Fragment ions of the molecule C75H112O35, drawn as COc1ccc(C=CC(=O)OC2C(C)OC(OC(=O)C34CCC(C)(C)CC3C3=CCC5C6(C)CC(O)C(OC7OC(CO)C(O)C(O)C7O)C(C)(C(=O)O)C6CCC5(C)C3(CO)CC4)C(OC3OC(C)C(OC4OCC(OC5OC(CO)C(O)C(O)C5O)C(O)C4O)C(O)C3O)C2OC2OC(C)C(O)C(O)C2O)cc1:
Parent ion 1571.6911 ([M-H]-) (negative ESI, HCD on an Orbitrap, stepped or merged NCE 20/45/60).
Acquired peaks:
MZ:425.3068 | intensity:100; MZ:177.0559 | intensity:84 | assignment:C10H9O3-; MZ:101.0246 | intensity:69 | assignment:C4H5O3-
